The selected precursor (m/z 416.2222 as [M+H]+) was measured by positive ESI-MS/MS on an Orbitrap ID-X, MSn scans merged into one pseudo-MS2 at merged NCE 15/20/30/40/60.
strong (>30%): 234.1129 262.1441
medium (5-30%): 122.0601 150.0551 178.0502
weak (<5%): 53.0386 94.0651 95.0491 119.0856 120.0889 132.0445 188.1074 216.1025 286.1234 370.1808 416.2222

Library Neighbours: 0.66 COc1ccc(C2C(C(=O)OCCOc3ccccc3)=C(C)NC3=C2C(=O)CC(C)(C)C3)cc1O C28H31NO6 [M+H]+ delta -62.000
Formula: C27H29NO3
Fragments: 262.1441 C15H20NO3+; 234.1129 C13H16NO3+; 178.0502 C9H8NO3+
Name: ITD-1
Smiles: CCOC(=O)C1=C(C)NC2=C(C(=O)CC(C)(C)C2)C1c1ccc(-c2ccccc2)cc1
